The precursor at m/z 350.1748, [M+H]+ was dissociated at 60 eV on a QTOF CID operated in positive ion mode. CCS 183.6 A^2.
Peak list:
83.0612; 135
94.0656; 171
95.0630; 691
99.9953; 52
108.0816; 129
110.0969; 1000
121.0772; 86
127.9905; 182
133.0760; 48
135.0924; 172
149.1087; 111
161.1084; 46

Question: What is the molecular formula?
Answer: C17H24ClN5O
Question: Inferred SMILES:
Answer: CN(CC1CCCN(C)C1c1cncn1C)C(=O)c1cc(Cl)c[nH]1
